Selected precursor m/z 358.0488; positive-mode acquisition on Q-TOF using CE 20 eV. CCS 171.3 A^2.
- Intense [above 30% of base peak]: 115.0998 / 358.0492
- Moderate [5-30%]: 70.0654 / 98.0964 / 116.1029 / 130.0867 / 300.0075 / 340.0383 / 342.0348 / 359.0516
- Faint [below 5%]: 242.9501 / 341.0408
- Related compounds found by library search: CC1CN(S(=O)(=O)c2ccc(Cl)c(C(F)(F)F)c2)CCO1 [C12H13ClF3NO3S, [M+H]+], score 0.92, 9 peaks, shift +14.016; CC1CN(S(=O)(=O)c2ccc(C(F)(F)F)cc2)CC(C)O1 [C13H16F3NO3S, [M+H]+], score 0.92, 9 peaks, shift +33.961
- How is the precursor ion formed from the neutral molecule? [M+H]+
- Neutral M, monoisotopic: 357.0413
- Top-ranked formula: C13H15ClF3NO3S
- Interpreted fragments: 340.0383 C13H14ClF3NO2S+; 300.0075 C10H10ClF3NO2S+; 115.0998 C6H13NO+; 98.0964 C6H12N+; 70.0654 C4H8N+
- Losses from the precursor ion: H2O (water) to 340.0383
- List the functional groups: sulfonamide, benzene ring, morpholine, trifluoromethyl, aryl chloride
- Annotated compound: 4-[4-chloro-3-(trifluoromethyl)benzenesulfonyl]-2,6-dimethylmorpholine
- Can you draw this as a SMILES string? CC1CN(S(=O)(=O)c2ccc(Cl)c(C(F)(F)F)c2)CC(C)O1
